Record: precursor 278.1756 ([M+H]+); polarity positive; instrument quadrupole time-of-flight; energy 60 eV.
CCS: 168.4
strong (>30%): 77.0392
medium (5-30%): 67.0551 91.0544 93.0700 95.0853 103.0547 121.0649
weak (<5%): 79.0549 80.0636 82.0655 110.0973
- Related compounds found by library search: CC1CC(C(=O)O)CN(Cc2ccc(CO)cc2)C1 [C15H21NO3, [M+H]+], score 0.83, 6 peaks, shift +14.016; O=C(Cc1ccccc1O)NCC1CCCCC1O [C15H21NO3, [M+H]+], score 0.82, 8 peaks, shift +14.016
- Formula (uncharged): C16H23NO3
- Elemental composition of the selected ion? C16H24NO3+
- Name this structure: N-[(2-hydroxycyclohexyl)methyl]-2-phenoxypropanamide
- Write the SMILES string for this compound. CC(Oc1ccccc1)C(=O)NCC1CCCCC1O
